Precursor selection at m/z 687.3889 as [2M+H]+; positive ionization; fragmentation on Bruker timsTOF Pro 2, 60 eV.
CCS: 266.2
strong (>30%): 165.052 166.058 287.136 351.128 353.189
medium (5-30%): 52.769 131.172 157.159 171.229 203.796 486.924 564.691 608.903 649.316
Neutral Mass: 343.1896
Formula: C19H25N3O3
Smiles: C1CC(c2cnn(CC)c2)CCN1C(=O)c1c(OC)cccc1OC
